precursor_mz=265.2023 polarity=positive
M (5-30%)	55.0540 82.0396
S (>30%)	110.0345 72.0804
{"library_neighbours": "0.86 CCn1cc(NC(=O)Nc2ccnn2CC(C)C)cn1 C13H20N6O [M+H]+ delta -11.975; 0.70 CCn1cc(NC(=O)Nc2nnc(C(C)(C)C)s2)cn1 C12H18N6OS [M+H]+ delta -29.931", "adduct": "[M+H]+", "formula": "C14H24N4O", "precursor_ion": "C14H25N4O+", "fragments": "110.0345 C4H4N3O+; 82.0396 C3H4N3+; 72.0804 C4H10N+; 55.0540 C4H7+", "groups": "urea, pyrazole", "smiles": "CC(C)CC(C)n1nccc1NC(=O)N1CC(C)C1", "instrument": "Orbitrap ID-X", "collision_energy": "NCE 60"}
